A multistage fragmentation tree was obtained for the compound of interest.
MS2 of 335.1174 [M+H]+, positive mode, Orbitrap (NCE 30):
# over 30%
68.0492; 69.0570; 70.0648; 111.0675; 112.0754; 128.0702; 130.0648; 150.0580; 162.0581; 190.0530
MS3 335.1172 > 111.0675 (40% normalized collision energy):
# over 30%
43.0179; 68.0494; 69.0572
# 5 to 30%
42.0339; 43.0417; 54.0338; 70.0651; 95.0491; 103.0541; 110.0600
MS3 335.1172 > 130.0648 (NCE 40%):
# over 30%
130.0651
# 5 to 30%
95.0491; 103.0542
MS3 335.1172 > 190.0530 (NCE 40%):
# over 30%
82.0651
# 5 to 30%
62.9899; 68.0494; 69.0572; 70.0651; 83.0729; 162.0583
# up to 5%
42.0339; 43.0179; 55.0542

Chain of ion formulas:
C15H19N4O3S+ -(C9H10N3O2S)-> C6H9NO+
C15H19N4O3S+ -(C8H7N3)-> C7H12NO3S+
What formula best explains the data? C15H18N4O3S
Proper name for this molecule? 1-(3-methanesulfonylpyrrolidin-1-yl)-2-(4-phenyl-1H-1,2,3-triazol-1-yl)ethan-1-one
Structural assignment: O=S(C)(=O)C1CCN(C(=O)Cn2cc(-c3ccccc3)nn2)C1
